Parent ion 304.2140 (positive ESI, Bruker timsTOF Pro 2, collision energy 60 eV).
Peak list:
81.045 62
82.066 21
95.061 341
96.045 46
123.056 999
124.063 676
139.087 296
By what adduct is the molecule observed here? [M+H]+
How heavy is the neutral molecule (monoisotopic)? 303.2059
Give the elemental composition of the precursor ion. C16H26N5O+
Determine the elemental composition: C16H25N5O
Annotation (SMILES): COc1c(CN2CCCC(n3cc(C)cn3)C2)c(C)nn1C
Assigned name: 1-[(5-methoxy-1,3-dimethyl-1H-pyrazol-4-yl)methyl]-3-(4-methyl-1H-pyrazol-1-yl)piperidine
